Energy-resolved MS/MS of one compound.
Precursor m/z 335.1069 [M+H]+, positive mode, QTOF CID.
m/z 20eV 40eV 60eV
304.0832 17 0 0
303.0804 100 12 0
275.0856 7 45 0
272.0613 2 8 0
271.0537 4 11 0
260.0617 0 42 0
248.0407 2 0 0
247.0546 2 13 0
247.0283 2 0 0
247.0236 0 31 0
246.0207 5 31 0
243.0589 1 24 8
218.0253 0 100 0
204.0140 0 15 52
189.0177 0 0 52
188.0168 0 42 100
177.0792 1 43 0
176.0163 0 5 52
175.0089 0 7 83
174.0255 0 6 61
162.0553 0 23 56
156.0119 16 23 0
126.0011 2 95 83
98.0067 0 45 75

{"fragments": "303.0804 C15H15N2O3S+; 275.0856 C14H15N2O2S+; 271.0537 C14H11N2O2S+; 260.0617 C13H12N2O2S+; 247.0546 C12H11N2O2S+; 246.0207 C12H8NO3S+; 243.0589 C13H11N2OS+; 177.0792 C10H11NO2+", "formula": "C16H18N2O4S", "smiles": "COCc1ncsc1C(=O)N1CC(C)Oc2ccc(OC)cc21"}
